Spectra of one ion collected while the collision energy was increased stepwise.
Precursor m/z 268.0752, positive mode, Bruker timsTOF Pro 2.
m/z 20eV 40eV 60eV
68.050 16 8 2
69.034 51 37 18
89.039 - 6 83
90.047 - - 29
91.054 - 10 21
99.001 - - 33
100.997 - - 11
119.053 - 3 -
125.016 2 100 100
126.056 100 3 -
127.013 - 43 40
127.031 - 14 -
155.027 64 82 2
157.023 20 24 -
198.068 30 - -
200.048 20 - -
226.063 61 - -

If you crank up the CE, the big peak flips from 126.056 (C6H8NO2+) to 125.016 (C7H6Cl+).
Q: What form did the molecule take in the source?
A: [M+H-NH3]+
Q: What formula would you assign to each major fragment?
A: 226.063 C11H13ClNO2+; 200.048 C9H11ClNO2+; 198.068 C10H13ClNO+; 155.027 C8H8ClO+; 127.031 C7H8Cl+; 126.056 C6H8NO2+; 125.016 C7H6Cl+; 99.001 C5H4Cl+
Q: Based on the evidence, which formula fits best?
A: C13H17ClN2O3
Q: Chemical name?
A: 3-[2-(4-chloro-2-methylphenoxy)acetamido]butanamide
Q: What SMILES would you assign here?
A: Cc1cc(Cl)ccc1OCC(=O)NC(C)CC(N)=O
